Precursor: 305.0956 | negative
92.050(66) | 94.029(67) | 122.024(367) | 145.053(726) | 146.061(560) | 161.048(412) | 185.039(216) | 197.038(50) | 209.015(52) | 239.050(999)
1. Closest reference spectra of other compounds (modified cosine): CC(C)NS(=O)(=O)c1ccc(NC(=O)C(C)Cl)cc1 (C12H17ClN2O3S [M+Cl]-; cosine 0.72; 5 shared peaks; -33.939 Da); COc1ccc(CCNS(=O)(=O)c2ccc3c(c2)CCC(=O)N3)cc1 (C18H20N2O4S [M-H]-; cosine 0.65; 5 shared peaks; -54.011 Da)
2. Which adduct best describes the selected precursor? [M-H]-
3. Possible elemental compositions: C9H21Cl2FN4O2 (+1.0 ppm), C14H20ClFO4 (-1.8 ppm), C17H19ClO3 (+2.0 ppm), C15H18N2O3S (-3.1 ppm); 27 CHNOPSFCl formulas within 5 ppm
4. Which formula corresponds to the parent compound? C15H18N2O3S
5. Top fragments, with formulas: 239.050 C10H11N2O3S-; 209.015 C9H7NO3S-; 197.038 C8H9N2O2S-; 185.039 C7H9N2O2S-; 146.061 C9H8NO-; 145.053 C9H7NO-; 92.050 C6H6N-
6. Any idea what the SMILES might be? CNS(=O)(=O)c1ccc(NC(=O)C2CC3C=CC2C3)cc1
7. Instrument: Orbitrap ID-X
8. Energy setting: NCE 60
